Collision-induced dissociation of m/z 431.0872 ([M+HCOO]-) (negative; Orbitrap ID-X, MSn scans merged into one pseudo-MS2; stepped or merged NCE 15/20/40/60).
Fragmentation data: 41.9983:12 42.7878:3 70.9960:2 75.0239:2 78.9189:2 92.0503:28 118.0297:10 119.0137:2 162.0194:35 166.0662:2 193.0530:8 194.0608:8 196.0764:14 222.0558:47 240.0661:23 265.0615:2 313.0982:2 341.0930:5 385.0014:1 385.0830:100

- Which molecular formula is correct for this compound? C22H14N2O5
- Structure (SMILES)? O=C(O)c1cccc(NC(=O)c2ccc3c(c2)C(=O)N(c2ccccc2)C3=O)c1
- Name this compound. 3-{[(1,3-dioxo-2-phenyl-2,3-dihydro-1H-isoindol-5-yl)carbonyl]amino}benzoic acid
